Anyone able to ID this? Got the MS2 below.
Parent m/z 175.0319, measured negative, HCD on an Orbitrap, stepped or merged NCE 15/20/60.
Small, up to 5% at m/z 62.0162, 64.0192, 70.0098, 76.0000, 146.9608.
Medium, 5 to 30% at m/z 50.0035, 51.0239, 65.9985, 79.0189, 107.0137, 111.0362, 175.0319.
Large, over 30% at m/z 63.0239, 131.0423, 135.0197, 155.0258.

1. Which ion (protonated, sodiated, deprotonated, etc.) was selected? [M-H]-
2. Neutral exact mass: 176.0397
3. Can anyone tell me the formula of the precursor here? C6H5F2N2O2-
4. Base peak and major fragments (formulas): 155.0258 C6H4FN2O2-, 135.0197 C6H3N2O2-, 131.0423 C5H5F2N2-, 111.0362 C5H4FN2-
5. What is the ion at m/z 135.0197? C6H3N2O2-
6. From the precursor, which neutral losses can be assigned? FH (hydrogen fluoride) to 155.0258, CO2 (carbon dioxide) to 131.0423
7. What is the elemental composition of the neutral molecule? C6H6F2N2O2
8. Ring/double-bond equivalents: 4
9. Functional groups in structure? carboxylic acid, pyrazole
10. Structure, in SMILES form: Cc1[nH]nc(C(F)F)c1C(=O)O
